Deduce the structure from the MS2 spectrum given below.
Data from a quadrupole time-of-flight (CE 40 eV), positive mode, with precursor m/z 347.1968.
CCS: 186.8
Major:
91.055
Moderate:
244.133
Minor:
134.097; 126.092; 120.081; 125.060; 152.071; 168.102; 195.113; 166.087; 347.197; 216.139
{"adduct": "[M+H]+", "formula": "C19H26N2O4", "smiles": "COC(=O)C(C)NC(=O)C1CN(Cc2ccccc2)CC12CCOC2", "name": "methyl (2S)-2-({7-benzyl-2-oxa-7-azaspiro[4.4]nonan-9-yl}formamido)propanoate"}
